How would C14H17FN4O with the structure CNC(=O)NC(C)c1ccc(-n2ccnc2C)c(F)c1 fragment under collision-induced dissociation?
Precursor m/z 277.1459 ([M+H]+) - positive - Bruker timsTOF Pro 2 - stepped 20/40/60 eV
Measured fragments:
246.1042, 100 (C13H13FN3O+) / 277.1465, 83 (C14H18FN4O+) / 176.0749, 72 (C10H9FN2+) / 203.0964, 46 / 220.1242, 10 (C12H15FN3+) /
202.0782, 10 (C11H9FN3+) / 136.0562, 9 (C8H7FN+) / 162.0716, 8
CCS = 167.9
